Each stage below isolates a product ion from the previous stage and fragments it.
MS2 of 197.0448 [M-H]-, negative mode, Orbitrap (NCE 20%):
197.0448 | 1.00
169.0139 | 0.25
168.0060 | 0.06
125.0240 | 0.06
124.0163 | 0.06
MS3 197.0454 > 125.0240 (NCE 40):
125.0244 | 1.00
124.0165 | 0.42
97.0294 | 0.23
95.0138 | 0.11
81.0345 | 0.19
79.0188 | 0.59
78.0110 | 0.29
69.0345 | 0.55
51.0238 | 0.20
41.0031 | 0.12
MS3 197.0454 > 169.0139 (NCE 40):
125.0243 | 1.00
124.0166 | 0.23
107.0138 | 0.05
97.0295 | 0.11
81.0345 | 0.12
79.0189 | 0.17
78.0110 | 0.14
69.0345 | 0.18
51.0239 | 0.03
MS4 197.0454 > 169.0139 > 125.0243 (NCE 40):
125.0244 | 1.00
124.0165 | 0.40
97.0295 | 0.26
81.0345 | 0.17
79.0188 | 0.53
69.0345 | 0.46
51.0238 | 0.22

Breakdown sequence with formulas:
C9H9O5- -(C3H4O2)-> C6H5O3-
C9H9O5- -(C2H4)-> C7H5O5- -(CO2)-> C6H5O3-
Formula: C9H10O5
Name: Ethyl gallate
Smiles: CCOC(=O)c1cc(O)c(O)c(O)c1
Reported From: Terminalia chebula, Haematoxylum campechianum, Toona sinensis and 17 more
